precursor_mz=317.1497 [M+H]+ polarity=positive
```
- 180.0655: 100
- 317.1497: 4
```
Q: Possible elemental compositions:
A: C17H20N2O4 (+0.4 ppm), C10H26ClN4O3P (-2.2 ppm), C12H23F3N2O2S (-2.6 ppm), C12H21ClN6O2 (+3.1 ppm); 23 CHNOPSFCl formulas within 5 ppm
Q: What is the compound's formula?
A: C17H20N2O4
Q: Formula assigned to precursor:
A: C17H21N2O4+
Q: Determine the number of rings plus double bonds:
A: 9
Q: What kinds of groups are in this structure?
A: amide; methoxy; benzene ring; pyridine
Q: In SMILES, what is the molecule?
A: COc1ccccc1CNC(=O)Cn1cc(OC)c(=O)cc1C
Q: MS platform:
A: Orbitrap ID-X
Q: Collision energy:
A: NCE 15
